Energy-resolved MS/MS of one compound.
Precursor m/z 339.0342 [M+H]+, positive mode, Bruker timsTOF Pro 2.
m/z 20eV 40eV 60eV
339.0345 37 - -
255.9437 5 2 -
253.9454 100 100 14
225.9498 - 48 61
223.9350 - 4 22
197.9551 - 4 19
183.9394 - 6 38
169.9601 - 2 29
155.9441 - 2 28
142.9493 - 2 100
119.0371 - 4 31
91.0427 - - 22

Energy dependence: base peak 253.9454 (C9H5BrNO3+) at low CE -> 142.9493 (C5H4Br+) at high CE.
{"fragments": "253.9454 C9H5BrNO3+, 225.9498 C8H5BrNO2+, 223.9350 C8H3BrNO2+, 197.9551 C7H5BrNO+, 183.9394 C6H3BrNO+, 169.9601 C6H5BrN+, 155.9441 C5H3BrN+, 142.9493 C5H4Br+", "formula": "C14H15BrN2O3", "smiles": "C=C(C)CN(C)C(=O)c1cc2c(cc1Br)NC(=O)CO2", "name": "6-bromo-N-methyl-N-(2-methylprop-2-en-1-yl)-3-oxo-3,4-dihydro-2H-1,4-benzoxazine-7-carboxamide"}
